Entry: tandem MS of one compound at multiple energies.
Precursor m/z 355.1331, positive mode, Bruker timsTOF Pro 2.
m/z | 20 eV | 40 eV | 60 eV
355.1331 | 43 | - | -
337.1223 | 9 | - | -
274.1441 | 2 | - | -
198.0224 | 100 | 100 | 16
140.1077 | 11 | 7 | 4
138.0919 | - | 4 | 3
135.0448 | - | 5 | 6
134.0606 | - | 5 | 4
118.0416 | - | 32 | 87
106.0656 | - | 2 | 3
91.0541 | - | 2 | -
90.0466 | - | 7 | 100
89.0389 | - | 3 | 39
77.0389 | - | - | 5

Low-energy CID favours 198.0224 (C8H8NO3S+), whereas high-energy CID favours 90.0466 (C7H6+).
1. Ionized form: [M+H]+
2. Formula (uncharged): C16H22N2O5S
3. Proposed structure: NS(=O)(=O)Cc1cccc(C(=O)N2CCCCC2CCC(=O)O)c1
